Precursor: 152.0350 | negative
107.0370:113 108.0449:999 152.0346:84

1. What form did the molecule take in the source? [M-H]-
2. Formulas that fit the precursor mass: C5H9F2NS (-0.7 ppm), C7H7NO3 (-2.1 ppm)
3. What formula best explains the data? C7H7NO3
4. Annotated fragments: 108.0449 C6H6NO-; 107.0370 C6H5NO-
5. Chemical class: Benzoic acids and derivatives
6. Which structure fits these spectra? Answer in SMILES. Nc1ccc(O)c(C(=O)O)c1
7. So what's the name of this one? 5-Aminosalicylic acid
8. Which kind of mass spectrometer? Orbitrap ID-X
9. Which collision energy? NCE 30%
